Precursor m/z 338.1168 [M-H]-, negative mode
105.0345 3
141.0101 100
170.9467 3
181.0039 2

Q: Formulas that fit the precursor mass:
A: C17H22ClNO4 (+1.0 ppm), C8H18F5N7S (-7.0 ppm), C16H17N7S (-7.5 ppm), C14H21F3NO3P (+8.7 ppm), C20H18FNO3 (-8.8 ppm); 59 CHNOPSFCl formulas within 10 ppm
Q: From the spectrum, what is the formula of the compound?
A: C17H22ClNO4
Q: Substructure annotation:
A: amide, alcohol, benzene ring, aryl chloride
Q: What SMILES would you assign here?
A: Cc1ccc(Cl)c(OCC(=O)NC2CC(O)C23CCOCC3)c1
Q: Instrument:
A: Bruker timsTOF Pro 2
Q: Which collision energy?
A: 40 eV
Q: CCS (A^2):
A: 179.4
